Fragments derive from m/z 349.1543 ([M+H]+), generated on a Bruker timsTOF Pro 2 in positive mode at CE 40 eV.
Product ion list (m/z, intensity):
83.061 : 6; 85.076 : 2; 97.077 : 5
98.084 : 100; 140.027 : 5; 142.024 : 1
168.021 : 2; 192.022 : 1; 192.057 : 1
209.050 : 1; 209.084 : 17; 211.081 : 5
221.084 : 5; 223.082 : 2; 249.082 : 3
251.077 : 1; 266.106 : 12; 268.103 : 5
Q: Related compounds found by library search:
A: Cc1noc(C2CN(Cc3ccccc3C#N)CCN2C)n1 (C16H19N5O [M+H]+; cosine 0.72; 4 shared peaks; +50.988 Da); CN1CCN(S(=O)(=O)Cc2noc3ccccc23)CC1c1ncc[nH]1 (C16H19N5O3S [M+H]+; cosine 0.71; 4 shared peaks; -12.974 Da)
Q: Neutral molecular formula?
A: C16H21ClN6O
Q: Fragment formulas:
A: 266.106 C13H17ClN3O+, 209.084 C11H14ClN2+, 98.084 C5H10N2+
Q: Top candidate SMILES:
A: N1(C(C(N)=O)c2ccc(Cl)cc2)CCN(Cc2nncn2C)CC1
